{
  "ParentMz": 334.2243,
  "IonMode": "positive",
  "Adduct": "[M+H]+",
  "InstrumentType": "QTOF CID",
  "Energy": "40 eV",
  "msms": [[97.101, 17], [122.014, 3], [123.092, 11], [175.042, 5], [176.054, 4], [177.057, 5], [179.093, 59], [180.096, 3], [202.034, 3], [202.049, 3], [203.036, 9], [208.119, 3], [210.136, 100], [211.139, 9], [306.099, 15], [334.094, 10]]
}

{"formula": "C17H27N5O2", "precursor_ion": "C17H28N5O2+", "smiles": "CCC1CCCC1C(=O)N1CCC(c2n[nH]c(C(=O)NC)n2)CC1"}
